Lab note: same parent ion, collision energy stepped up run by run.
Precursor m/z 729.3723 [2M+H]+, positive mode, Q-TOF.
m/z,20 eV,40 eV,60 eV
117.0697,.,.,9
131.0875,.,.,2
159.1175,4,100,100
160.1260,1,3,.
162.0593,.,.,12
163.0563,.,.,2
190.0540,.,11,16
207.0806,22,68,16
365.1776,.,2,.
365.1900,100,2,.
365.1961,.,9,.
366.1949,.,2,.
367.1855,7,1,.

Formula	C19H28N2O3S
Smiles	CC1(C)CCC(NC(=O)C2CCN(S(C)(=O)=O)CC2)c2ccccc21
